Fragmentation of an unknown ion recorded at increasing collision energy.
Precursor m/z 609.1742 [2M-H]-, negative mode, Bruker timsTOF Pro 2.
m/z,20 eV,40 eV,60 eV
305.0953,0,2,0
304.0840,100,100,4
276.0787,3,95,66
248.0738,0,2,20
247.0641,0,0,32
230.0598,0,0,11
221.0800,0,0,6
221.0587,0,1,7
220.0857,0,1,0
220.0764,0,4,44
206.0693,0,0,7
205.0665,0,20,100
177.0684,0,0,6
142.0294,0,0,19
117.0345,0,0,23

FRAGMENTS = 304.0840 C16H10N5O2-, 220.0764 C15H10NO-, 142.0294 C9H4NO-, 117.0345 C8H5O-
FORMULA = C16H11N5O2
SMILES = c1cccc2cc(C(=O)Nc3cccc(-c4nn[nH]n4)c3)oc12
